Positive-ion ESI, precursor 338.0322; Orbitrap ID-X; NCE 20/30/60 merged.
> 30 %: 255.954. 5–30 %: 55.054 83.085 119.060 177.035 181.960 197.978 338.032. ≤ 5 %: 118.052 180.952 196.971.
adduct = [M+H]+
formula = C14H16BrN3S
smiles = S=c1[nH]nc(-c2ccccc2Br)n1C1CCCCC1
